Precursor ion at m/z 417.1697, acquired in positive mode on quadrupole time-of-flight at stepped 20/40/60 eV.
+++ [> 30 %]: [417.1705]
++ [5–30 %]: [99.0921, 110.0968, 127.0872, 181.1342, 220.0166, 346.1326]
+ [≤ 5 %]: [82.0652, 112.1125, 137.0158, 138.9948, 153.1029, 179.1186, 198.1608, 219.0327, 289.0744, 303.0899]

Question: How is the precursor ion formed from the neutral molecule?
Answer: [M+H]+
Question: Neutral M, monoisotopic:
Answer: 416.1615
Question: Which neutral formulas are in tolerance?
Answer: C21H25ClN4O3 (+2.2 ppm), C20H29ClO7 (+5.4 ppm), C11H29ClN10OS2 (-7.6 ppm); 159 CHNOPSFCl formulas within 10 ppm
Question: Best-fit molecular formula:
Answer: C21H25ClN4O3
Question: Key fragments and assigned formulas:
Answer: 346.1326 C18H21ClN3O2+; 181.1342 C10H17N2O+; 127.0872 C6H11N2O+
Question: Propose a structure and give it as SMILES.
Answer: CN1CCC(N2CCC(NC(=O)Cc3coc(-c4ccc(Cl)cc4)n3)CC2)C1=O
